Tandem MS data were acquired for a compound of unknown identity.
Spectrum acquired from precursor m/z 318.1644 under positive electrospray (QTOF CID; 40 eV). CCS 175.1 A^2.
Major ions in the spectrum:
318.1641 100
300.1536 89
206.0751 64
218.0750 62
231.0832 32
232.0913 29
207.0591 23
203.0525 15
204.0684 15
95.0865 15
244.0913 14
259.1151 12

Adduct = [M+H]+
Neutral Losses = H2O (water) to 300.1536
Formula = C17H23N3OS
Groups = alcohol, aniline nitrogen, pyrrolidine, thiophene, pyrimidine
Smiles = CC(C)(O)C1CCCN1c1ncnc2sc3c(c12)CCCC3
